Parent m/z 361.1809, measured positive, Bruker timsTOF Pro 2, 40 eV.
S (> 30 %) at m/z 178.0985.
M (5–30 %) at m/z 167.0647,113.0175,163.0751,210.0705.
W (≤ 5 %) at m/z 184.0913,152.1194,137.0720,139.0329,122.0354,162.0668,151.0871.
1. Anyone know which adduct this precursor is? [M+H]+
2. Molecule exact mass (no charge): 360.1732
3. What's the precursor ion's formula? C17H25N6OS+
4. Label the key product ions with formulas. 210.0705 C9H12N3OS+, 184.0913 C8H14N3S+, 178.0985 C9H12N3O+, 167.0647 C8H11N2S+, 113.0175 C4H5N2S+
5. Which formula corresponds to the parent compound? C17H24N6OS
6. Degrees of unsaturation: 9
7. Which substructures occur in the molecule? aniline nitrogen, urea, piperidine, thiazole, pyrimidine
8. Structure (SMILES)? c1csc(N2CCC(NC(=O)Nc3cnc(C(C)(C)C)nc3)CC2)n1
